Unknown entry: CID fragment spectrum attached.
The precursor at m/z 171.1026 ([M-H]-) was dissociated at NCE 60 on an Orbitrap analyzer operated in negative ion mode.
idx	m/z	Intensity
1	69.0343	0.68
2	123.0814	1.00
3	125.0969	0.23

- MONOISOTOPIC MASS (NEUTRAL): 172.1099
- Peak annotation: 125.0969 C8H13O-, 123.0814 C8H11O-, 69.0343 C4H5O-
- Deduce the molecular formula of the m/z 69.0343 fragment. C4H5O-
- Neutral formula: C9H16O3
- Propose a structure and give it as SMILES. CCC1CCC(O)(C(=O)O)CC1
